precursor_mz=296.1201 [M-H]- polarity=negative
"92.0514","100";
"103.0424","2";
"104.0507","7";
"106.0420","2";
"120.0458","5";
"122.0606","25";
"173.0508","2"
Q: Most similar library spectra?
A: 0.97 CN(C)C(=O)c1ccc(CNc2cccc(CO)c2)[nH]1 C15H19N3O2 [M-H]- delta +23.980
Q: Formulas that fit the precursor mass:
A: C7H14F3N9O (+0.1 ppm), C10H24N3O3PS (-0.7 ppm), C17H16FN3O (-1.2 ppm), C17H19N3S (-8.7 ppm), C11H18F3N3O3 (-8.9 ppm); 27 CHNOPSFCl formulas within 10 ppm
Q: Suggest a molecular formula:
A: C17H16FN3O
Q: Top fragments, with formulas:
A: 122.0606 C7H8NO-, 120.0458 C7H6NO-, 104.0507 C7H6N-
Q: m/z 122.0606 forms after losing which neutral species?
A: C10H7FN2
Q: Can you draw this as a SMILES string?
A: OCc1cccc(NCc2c[nH]nc2-c2ccc(F)cc2)c1
Q: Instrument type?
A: Bruker timsTOF Pro 2
Q: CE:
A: 60 eV
Q: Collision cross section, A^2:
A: 175.5
